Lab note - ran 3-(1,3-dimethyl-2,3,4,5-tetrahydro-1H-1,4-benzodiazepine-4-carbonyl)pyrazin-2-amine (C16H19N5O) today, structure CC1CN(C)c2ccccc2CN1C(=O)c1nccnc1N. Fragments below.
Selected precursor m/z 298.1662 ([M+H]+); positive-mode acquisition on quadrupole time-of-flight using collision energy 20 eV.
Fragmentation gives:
above 30% of base peak | 134.0973 [C9H12N+] 179.0935 [C8H11N4O+]
5-30% | 148.1128 [C10H14N+] 160.1132 [C11H14N+] 166.0693 298.1667 [C16H20N5O+]
Collision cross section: 170.8
